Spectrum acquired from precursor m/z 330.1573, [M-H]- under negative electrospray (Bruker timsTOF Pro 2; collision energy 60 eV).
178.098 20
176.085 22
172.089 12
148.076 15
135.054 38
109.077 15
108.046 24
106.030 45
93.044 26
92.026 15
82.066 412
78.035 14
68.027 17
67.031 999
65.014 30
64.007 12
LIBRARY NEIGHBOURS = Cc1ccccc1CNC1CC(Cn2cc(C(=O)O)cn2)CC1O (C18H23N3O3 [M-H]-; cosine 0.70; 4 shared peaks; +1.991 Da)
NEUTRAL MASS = 331.1644
FORMULA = C16H21N5O3
PRECURSOR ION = C16H20N5O3-
FRAGMENTS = 106.030 C6H4NO-, 82.066 C5H8N-, 67.031 C3H3N2-, 65.014 C3HN2-
SMILES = CCCn1nccc1C(=O)N1CCC(n2cc(C(=O)O)cn2)CC1
